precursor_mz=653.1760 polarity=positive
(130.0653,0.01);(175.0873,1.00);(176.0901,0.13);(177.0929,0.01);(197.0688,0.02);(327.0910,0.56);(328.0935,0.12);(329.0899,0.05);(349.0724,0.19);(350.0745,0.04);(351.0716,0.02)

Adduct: [2M+H]+. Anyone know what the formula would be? C16H14N4O2S. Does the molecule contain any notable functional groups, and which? lactam; aniline nitrogen; benzene ring; thiophene. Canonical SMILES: O=C1NCCN(Cc2nc(-c3cccs3)no2)c2ccccc21. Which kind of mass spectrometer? Bruker timsTOF Pro 2. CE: stepped 20/40/60 eV. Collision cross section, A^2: 237.7.
